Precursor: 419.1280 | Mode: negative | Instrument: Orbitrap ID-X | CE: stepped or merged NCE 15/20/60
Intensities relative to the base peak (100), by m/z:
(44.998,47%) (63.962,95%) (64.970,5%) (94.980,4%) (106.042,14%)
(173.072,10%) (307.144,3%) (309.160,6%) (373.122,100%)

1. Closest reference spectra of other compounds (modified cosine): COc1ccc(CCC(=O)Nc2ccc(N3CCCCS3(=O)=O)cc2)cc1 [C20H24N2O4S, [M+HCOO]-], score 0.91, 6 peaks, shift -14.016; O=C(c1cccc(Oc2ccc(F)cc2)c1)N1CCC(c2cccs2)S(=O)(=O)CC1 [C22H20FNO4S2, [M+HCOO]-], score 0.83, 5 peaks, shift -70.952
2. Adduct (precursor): [M+HCOO]-
3. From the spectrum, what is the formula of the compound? C19H22N2O4S
4. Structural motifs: amide; aniline nitrogen; sulfonamide; benzene ring
5. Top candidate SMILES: CCOc1ccc(CC(=O)Nc2ccc(N3CCCS3(=O)=O)cc2)cc1
